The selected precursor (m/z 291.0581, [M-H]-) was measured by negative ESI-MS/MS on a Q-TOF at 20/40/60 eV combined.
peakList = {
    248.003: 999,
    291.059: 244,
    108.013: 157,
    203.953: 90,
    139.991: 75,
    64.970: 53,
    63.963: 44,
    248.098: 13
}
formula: C11H17ClN2O3S
rdbe: 4
groups: aniline nitrogen, sulfonamide, benzene ring, aryl chloride
smiles: S(=O)(=O)(Nc1ccc(OCCC)c(Cl)c1)N(C)C
